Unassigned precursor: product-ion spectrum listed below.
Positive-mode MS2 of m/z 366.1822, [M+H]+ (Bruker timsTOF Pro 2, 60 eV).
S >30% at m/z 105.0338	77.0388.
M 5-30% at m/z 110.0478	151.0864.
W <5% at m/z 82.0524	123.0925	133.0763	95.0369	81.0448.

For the [M+H]+ case the neutral comes to 366.1822 - 1.0073 = 365.1749 Da.
The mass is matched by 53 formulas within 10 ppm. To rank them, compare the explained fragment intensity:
C18H24FN3O4 -0.4 ppm, 100%
C21H23N3O3 +2.7 ppm, 100%
C19H20FN7 -4.1 ppm, 100%
Peak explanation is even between C21H23N3O3 and C19H20FN7. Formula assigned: C21H23N3O3 (+2.7 ppm, RDBE 12).
Interpreting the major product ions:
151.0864 C8H11N2O+, loss of C13H13NO2
110.0478 C5H6N2O+, loss of C16H18NO2
105.0338 C7H5O+, loss of C14H19N3O2; benzoyl
77.0388 C6H5+, loss of C15H19N3O3; phenyl
Hence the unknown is CC1CN(C(=O)C2CCN(C(=O)c3ccccc3)CC2)c2cccnc2O1, corresponding to C21H23N3O3.
